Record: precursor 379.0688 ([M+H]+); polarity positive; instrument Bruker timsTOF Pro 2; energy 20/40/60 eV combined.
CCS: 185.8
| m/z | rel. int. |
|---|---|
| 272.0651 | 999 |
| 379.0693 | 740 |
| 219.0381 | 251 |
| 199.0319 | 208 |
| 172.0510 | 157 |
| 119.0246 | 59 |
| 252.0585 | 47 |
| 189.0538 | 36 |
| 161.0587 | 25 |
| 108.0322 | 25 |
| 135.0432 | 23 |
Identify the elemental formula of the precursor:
C13H14F3N4O4S+
What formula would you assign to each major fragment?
272.0651 C11H9F3N3O2+; 172.0510 C9H6N3O+
What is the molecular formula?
C13H13F3N4O4S
Top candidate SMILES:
CN1CCC(c2nc(-c3ccnc(OCC(F)(F)F)c3)no2)S1(=O)=O
